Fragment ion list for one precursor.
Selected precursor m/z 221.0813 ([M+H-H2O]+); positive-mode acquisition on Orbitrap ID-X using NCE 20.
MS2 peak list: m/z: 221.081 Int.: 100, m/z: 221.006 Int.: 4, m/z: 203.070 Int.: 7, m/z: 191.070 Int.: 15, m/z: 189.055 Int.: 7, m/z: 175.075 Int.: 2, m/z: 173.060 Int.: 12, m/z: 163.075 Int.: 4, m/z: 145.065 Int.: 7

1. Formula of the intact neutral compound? C12H14O5
2. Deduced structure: c12c(cc(OC)c(CO)c1O)C(O)CCC2=O
